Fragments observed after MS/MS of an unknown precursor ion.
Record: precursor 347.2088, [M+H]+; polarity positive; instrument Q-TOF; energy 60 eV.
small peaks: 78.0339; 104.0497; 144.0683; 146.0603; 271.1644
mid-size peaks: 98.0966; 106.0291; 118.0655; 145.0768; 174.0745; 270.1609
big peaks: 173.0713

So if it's [M+H]+, the molecule itself is 347.2088 - 1.0073 = 346.2015 Da.
26 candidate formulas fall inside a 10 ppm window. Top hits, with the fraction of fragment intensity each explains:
C9H28FN8O3P +2.7 ppm, 81%
C18H26N4O3 +3.0 ppm, 95%
C13H24F2N8O -7.5 ppm, 80%
C23H26N2O -8.6 ppm, 83%
Discriminating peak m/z 270.1609: C18H26N4O3 explains as C16H20N3O+; C23H26N2O has no candidate.
Fragment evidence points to C18H26N4O3; deviation +3.0 ppm, 8 rings plus double bonds.
Peak-by-peak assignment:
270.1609 C16H20N3O+, loss of C2H7NO2
173.0713 C10H9N2O+, loss of C8H18N2O2
146.0603 C9H8NO+, loss of C9H19N3O2
145.0768 C9H9N2+, loss of C9H18N2O3
144.0683 C9H8N2+, loss of C9H19N2O3
106.0291 C6H4NO+, loss of C12H23N3O2
98.0966 C6H12N+, loss of C12H15N3O3
78.0339 C5H4N+, loss of C13H23N3O3
Substructure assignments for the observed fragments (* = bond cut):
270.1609 *C1CC(*)N(c2ccc(C(=O)N3CCC(C)CC3)cn2)C1
173.0713 *c1ccc(N2CC(OC)CC2*)nc1
106.0291 *C(=O)c1ccc(*)nc1
98.0966 *N1CCC(C)CC1
Record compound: (2S,4S)-4-methoxy-1-[5-(4-methylpiperidine-1-carbonyl)pyridin-2-yl]pyrrolidine-2-carboxamide [C18H26N4O3] COC1CC(C(N)=O)N(c2ccc(C(=O)N3CCC(C)CC3)cn2)C1
